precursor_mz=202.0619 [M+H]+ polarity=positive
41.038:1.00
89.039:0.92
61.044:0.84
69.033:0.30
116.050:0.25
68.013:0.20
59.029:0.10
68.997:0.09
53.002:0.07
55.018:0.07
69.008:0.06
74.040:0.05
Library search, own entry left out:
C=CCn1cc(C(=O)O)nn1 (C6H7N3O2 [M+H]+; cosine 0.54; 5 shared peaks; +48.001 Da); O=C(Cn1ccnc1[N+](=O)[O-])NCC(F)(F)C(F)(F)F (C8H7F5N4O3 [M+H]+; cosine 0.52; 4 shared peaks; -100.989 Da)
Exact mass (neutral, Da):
201.0550
Which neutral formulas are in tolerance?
C5H10F3N3S (-0.6 ppm), C4H13Cl2N5 (-0.9 ppm), C7H8FN3O3 (-1.7 ppm), C10H7N3O2 (+4.0 ppm), C8H12NO3P (-4.3 ppm)
Q: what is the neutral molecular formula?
C7H8FN3O3
For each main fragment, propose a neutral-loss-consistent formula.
89.039 C4H6FO+, 61.044 C3H6F+, 41.038 C3H5+
DBE:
5
Substructure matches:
carboxylic acid
Which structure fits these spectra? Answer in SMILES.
O=C(O)c1cn(C2COCC2F)nn1
MS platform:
Orbitrap ID-X
Collision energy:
60% (normalized)
